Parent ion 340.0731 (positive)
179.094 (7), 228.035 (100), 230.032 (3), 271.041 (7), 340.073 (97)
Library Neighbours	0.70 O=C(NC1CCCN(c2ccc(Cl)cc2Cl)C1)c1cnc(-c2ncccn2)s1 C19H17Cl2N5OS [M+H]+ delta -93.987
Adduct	[M+H]+
Formula	C14H15Cl2N5O
Groups	amide; aniline nitrogen; benzene ring; piperidine; aryl chloride
Smiles	n1c[nH]nc1C(=O)NC1CCCN(c2ccc(Cl)cc2Cl)C1
Instrument	Bruker timsTOF Pro 2
Collision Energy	20 eV
Ccs	174.9
